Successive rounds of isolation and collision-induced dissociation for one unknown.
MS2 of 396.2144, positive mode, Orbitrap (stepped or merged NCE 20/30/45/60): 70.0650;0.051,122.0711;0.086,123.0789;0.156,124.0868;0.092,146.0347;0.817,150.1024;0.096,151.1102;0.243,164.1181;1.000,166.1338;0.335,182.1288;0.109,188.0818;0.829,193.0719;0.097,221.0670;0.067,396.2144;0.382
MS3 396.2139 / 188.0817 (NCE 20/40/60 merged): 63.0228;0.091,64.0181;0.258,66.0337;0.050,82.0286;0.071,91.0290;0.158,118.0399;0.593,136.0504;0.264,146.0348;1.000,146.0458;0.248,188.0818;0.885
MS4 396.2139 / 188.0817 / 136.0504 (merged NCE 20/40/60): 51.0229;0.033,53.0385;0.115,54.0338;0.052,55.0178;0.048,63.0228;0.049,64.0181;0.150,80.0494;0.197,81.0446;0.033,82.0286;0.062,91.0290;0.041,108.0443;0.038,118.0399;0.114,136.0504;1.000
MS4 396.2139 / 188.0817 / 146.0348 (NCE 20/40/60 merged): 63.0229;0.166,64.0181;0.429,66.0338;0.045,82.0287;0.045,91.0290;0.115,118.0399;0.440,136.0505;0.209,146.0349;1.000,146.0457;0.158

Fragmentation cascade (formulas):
C20H26N7O2+, minus C10H16N4O gives C10H10N3O+, minus C4H4 gives C6H6N3O+
C20H26N7O2+, minus C10H16N4O gives C10H10N3O+, minus C3H6 gives C7H4N3O+
ADDUCT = [M+H]+
FORMULA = C20H25N7O2
SMILES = Cc1cc(N2CCCC(NC(=O)c3cnc4c(cnn4C(C)C)c3)C2=O)n(C)n1
